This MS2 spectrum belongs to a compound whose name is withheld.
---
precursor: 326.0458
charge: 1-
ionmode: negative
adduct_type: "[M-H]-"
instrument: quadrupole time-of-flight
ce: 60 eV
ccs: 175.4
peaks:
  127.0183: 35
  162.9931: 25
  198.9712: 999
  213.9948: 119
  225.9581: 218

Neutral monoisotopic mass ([M-H]-): 326.0458 + 1.0073 = 327.0531 Da
89 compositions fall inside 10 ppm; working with C14H15Cl2N3O2 (-3.2 ppm; RDBE 8).
Assign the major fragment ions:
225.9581 C8H2Cl2N3O-, loss of C6H12O
213.9948 C8H6Cl2N3-, loss of C6H8O2
Identified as N-(5,6-dichloro-1-methyl-1H-1,3-benzodiazol-2-yl)oxane-4-carboxamide (C14H15Cl2N3O2); SMILES: Cn1c(NC(=O)C2CCOCC2)nc2cc(Cl)c(Cl)cc21
